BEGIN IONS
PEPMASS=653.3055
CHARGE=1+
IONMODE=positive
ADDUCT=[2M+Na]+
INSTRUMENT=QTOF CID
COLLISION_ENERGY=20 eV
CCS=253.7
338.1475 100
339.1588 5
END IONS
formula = C17H21N3O3
fragments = 338.1475 C17H21N3NaO3+
